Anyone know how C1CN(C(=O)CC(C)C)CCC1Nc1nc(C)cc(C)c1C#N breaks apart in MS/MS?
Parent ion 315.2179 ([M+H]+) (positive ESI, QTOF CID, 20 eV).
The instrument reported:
data = [(84.0806, 76, "C5H10N+"), (85.0645, 3, "C5H9O+"), (148.0876, 15, "C8H10N3+"), (168.1388, 22, "C10H18NO+"), (231.1609, 57, "C13H19N4+"), (315.2187, 100, "C18H27N4O+")]
Ion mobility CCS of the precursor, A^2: 177.2
